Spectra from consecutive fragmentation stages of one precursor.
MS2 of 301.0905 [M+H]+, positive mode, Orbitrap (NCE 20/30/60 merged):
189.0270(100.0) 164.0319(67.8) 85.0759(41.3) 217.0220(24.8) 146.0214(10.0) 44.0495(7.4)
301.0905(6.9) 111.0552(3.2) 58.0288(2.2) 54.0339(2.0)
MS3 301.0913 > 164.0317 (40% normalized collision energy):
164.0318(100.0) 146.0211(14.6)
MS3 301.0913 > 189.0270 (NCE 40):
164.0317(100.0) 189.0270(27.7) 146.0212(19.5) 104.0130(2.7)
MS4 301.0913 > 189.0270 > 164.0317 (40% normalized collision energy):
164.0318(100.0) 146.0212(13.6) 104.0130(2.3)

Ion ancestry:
C12H12F3N4O2+ -(C5H8N2O)-> C7H4F3N2O+
Molecular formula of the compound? C12H11F3N4O2. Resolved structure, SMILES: c1c(C(F)(F)F)ccnc1NC(=O)C(=O)N(C)CCC#N.
